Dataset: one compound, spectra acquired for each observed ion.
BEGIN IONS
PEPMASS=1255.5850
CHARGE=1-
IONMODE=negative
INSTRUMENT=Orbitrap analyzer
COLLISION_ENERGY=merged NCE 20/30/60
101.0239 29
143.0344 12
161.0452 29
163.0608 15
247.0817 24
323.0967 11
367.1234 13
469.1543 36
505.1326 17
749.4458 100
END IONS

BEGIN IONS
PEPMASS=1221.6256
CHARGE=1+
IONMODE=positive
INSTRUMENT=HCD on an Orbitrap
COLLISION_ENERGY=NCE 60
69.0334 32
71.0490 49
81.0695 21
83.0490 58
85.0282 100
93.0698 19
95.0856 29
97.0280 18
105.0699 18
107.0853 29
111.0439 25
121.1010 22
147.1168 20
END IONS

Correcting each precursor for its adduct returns 1220.6156 from 1255.5850 as [M+Cl]-, 1220.6183 from 1221.6256 as [M+H]+.
Formula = C59H96O26
Fragments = from the [M+H]+ precursor, 111.0439 C6H7O2+; 85.0282 C4H5O2+; 83.0490 C5H7O+; 71.0490 C4H7O+; 69.0334 C4H5O+
Smiles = OC1C(O)C(C)OC(OC2C(OC3CCC4(C)C(CCC5(C)C4CCC4C6C(C(=C)C)CCC6(C(=O)OC6OC(COC7OC(CO)C(OC8OC(C)C(O)C(O)C8O)C(O)C7O)C(O)C(O)C6O)CCC45C)C3(C)CO)OCC(O)C2O)C1O
Name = Anemoside B4
